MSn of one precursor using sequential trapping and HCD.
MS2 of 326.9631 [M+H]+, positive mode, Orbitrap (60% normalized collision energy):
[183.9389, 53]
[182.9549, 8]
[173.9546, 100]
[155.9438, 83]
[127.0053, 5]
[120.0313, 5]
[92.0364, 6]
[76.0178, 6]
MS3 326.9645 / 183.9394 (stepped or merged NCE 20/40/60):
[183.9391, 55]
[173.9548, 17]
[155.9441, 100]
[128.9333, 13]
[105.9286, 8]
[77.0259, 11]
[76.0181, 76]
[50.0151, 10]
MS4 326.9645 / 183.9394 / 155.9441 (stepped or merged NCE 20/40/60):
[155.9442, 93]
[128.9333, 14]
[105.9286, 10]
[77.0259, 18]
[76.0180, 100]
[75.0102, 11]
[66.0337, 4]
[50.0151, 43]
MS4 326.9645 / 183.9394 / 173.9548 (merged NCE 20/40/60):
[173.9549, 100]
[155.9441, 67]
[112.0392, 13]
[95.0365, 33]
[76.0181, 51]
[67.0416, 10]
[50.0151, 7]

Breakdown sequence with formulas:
C11H9BrClN4O+, minus C5H6ClN3 gives C6H3BrNO+, minus CO gives C5H3BrN+
Question: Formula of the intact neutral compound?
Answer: C11H8BrClN4O
Question: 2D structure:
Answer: O=C(NNc1cccc(Cl)n1)c1cncc(Br)c1
